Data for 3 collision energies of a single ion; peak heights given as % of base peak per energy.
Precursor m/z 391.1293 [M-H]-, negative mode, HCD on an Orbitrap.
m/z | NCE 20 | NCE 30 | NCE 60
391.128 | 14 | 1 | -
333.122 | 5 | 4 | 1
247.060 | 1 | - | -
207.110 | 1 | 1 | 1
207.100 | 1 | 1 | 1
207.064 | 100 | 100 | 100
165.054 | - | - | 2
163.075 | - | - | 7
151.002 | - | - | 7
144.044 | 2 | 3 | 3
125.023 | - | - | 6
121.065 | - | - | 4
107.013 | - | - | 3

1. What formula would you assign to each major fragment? 207.064 C11H11O4-
2. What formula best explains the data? C22H20N2O5
3. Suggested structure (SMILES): CC1(C)CC(=O)c2c(O)cc(OCC(=O)Nc3cccc4ncccc34)cc2O1
